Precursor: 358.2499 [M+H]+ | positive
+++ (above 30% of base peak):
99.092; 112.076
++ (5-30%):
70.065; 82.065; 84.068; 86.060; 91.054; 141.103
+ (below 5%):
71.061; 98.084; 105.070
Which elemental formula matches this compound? C21H31N3O2
What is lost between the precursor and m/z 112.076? C15H22N2O
Structure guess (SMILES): C1CN(CC(=O)NCC2(c3ccccc3)CCCCC2)CCN1C(C)=O
Identity: 2-(4-acetylpiperazin-1-yl)-N-[(1-phenylcyclohexyl)methyl]acetamide
Which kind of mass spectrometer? Bruker timsTOF Pro 2
CE: 60 eV
CCS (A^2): 195.2
